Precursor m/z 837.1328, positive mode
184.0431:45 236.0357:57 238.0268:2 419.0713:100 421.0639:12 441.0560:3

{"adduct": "[2M+H]+", "formula": "C17H17F3N2O3S2", "smiles": "CC(c1ccc(S(N)(=O)=O)cc1)N(C)C(=O)c1ccc(SC(F)(F)F)cc1", "name": "N-methyl-N-[1-(4-sulfamoylphenyl)ethyl]-4-[(trifluoromethyl)sulfanyl]benzamide", "instrument": "Bruker timsTOF Pro 2", "collision_energy": "20/40/60 eV combined", "ccs": "264.0"}
